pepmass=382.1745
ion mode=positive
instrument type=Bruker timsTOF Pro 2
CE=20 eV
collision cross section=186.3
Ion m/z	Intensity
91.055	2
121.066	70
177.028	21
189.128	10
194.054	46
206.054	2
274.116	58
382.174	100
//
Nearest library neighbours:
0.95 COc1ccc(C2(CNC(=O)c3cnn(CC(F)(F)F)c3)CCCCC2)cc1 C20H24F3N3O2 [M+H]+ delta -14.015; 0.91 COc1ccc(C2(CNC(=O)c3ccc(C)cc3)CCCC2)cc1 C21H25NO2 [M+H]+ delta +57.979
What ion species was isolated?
[M+H]+
Formula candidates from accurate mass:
C19H22F3N3O2 (+2.1 ppm), C24H25ClFN (+3.3 ppm), C22H21F2N3O (+5.1 ppm), C15H29FN3O3PS (+5.5 ppm); 82 CHNOPSFCl formulas within 10 ppm
Formula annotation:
C19H22F3N3O2
Peak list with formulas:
274.116 C12H15F3N3O+, 194.054 C6H7F3N3O+, 189.128 C13H17O+, 177.028 C6H4F3N2O+
Any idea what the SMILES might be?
COc1ccccc1C1(CNC(=O)c2cnn(CC(F)(F)F)c2)CCCC1
